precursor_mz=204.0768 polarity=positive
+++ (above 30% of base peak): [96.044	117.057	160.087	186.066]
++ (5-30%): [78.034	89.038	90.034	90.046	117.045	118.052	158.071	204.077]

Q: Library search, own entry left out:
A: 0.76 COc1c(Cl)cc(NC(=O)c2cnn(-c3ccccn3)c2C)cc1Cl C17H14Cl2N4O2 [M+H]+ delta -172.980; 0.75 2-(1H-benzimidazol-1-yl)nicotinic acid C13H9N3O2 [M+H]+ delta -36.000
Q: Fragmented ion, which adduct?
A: [M+H]+
Q: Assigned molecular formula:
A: C10H9N3O2
Q: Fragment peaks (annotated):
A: 186.066 C10H8N3O+; 160.087 C9H10N3+; 158.071 C9H8N3+; 78.034 C5H4N+
Q: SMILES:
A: O=C(O)c1cc(C)n(-c2ccccn2)n1
Q: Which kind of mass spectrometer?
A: Orbitrap ID-X, MSn scans merged into one pseudo-MS2
Q: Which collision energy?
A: stepped or merged NCE 20/30/40/60
